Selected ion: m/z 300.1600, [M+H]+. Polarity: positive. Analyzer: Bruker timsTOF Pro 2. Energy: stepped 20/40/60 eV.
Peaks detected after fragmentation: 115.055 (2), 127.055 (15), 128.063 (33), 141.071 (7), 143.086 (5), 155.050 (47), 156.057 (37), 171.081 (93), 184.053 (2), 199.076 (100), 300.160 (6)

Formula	C18H21NO3
Fragments	199.076 C13H11O2+, 171.081 C12H11O+, 156.057 C11H8O+, 155.050 C11H7O+, 128.063 C10H8+
Name	methyl 2-(naphthalen-2-yl)-2-[(oxan-4-yl)amino]acetate
Smiles	COC(=O)C(NC1CCOCC1)c1ccc2ccccc2c1
